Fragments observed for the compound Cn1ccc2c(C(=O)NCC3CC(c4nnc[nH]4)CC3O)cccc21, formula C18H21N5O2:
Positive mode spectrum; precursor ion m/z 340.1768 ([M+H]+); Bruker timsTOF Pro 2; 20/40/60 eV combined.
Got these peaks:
    m/z (Th)    INTENSITY
      77.040         0.03
     103.055         0.09
     128.050         0.03
     130.066         0.47
     148.087         0.06
     158.061         1.00
     165.114         0.03
     322.167         0.09
     340.178         0.06
CCS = 183.6
